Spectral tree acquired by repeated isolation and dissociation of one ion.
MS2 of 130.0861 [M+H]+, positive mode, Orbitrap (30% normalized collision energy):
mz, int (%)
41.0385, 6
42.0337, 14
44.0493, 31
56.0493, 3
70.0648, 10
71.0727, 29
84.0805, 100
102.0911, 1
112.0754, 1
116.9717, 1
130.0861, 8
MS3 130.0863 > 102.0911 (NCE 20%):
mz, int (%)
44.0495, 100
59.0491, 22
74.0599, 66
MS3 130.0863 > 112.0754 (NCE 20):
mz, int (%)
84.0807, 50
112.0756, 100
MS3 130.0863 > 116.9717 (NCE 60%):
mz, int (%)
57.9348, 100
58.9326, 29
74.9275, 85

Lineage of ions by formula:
C6H12NO2+ -(CO)-> C5H12NO+
C6H12NO2+ -(H2O)-> C6H10NO+
- Top-ranked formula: C6H11NO2
- Report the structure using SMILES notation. CN(CC(=O)O)C1CC1
